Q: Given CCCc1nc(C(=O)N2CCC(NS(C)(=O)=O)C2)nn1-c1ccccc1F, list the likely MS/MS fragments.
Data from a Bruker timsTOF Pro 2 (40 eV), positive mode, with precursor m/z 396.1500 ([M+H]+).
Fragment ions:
below 5% at m/z 163.031.
5-30% at m/z 135.036, 250.100, 396.151 [C17H23FN5O3S+].
above 30% of base peak at m/z 232.089 [C12H11FN3O+].
